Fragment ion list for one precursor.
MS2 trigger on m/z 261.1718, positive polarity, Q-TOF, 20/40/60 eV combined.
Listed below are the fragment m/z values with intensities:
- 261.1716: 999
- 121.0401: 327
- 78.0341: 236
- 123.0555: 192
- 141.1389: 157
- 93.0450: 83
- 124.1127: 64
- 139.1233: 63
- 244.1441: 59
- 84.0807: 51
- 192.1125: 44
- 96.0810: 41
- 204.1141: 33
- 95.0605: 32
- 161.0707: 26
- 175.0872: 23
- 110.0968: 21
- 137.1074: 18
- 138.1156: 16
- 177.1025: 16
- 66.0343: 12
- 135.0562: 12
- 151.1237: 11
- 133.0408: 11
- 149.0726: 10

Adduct [M+H]+ -> M = 261.1718 - 1.0073 = 260.1645 Da
Formula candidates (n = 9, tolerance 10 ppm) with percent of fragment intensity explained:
C14H20N4O +3.1 ppm, 99%
C12H25N2O2P -3.2 ppm, 35%
C7H17FN10 +9.1 ppm, 42%
m/z 141.1389 cannot arise from C7H17FN10, but from C14H20N4O it is readily C8H17N2+.
Record: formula C14H20N4O; mass accuracy +3.1 ppm; RDBE 7; chosen by fragment support.
So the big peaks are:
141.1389 C8H17N2+, loss of C6H4N2O
139.1233 C8H15N2+, loss of C6H6N2O
124.1127 C8H14N+, loss of C6H7N3O
123.0555 C6H7N2O+, loss of C8H14N2
121.0401 C6H5N2O+, loss of C8H16N2
93.0450 C5H5N2+, loss of C9H16N2O
78.0341 C5H4N+, loss of C9H17N3O
Give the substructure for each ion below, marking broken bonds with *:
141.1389 *N1CC2CCCN2CC1C
139.1233 *N1CC2CCCN2CC1C
124.1127 *CC1CCCN1CC(*)C
123.0555 *C(=O)c1cnccc1N
Structure: CC1CN2CCCC2CN1C(=O)c1cnccc1N (C14H20N4O).
